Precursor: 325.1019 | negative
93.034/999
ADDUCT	[M-H]-
NEUTRAL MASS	326.1089
FORMULA	C18H18N2O2S
FRAGMENTS	93.034 C6H5O-
SMILES	N#Cc1c(NC(=O)CCOc2ccccc2)sc2c1CCCC2
INSTRUMENT	Orbitrap ID-X
COLLISION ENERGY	NCE 60
